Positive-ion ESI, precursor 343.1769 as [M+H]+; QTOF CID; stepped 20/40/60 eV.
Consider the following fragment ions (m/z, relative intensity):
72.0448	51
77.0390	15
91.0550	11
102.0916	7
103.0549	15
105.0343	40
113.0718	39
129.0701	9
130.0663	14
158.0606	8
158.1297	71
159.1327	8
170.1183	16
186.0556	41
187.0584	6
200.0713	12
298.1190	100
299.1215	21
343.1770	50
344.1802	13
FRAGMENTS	298.1190 C16H16N3O3+, 158.1297 C7H16N3O+, 72.0448 C3H6NO+
NEUTRAL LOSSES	C2H7N (dimethylamine or ethylamine) to 298.1190
DIAGNOSTIC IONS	77.0390 = phenyl
FORMULA	C18H22N4O3
SMILES	CN(C)C(=O)N1CCN(C(=O)Cc2cc(-c3ccccc3)on2)CC1
